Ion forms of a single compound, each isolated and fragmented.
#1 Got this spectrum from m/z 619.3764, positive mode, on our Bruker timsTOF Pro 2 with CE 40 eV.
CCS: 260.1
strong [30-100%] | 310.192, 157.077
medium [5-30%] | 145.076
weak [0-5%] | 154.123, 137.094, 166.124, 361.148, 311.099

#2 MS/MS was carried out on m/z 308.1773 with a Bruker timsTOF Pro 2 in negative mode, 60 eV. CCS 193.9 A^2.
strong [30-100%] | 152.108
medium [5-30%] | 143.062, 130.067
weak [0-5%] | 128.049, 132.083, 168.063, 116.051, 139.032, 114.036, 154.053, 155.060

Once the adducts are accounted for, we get 309.1846 from 619.3764 as [2M+H]+, 309.1846 from 308.1773 as [M-H]-.
FORMULA	C19H23N3O
FRAGMENTS	from the [2M+H]+ precursor, 310.192 C19H24N3O+, 157.077 C10H9N2+, 154.123 C9H16NO+, 145.076 C9H9N2+
SMILES	C(=O)(NCc1ccc(-c2c[nH]cn2)cc1)C1CCC2(CC1)CC2
